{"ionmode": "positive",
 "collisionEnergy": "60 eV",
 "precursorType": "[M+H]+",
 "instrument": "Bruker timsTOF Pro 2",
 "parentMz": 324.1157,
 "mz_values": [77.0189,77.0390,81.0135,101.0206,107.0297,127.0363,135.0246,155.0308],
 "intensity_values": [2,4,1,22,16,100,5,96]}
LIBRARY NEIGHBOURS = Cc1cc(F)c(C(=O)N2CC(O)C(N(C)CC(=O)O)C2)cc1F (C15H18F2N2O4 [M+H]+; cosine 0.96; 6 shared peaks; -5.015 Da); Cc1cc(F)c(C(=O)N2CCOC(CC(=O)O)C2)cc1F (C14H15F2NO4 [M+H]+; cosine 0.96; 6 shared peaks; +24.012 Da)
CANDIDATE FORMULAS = C15H15F2N3O3 (+0.9 ppm), C13H17F4N3S (+1.5 ppm), C10H18FN5O4S (+6.4 ppm), C9H20ClF2N3O5 (+7.6 ppm); 56 CHNOPSFCl formulas within 10 ppm
FORMULA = C15H15F2N3O3
FRAGMENTS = 155.0308 C8H5F2O+, 127.0363 C7H5F2+, 107.0297 C7H4F+
NAME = 5-[1-(2,6-difluoro-3-methylbenzoyl)piperidin-4-yl]-2,3-dihydro-1,3,4-oxadiazol-2-one
SMILES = Cc1ccc(F)c(C(=O)N2CCC(c3n[nH]c(=O)o3)CC2)c1F
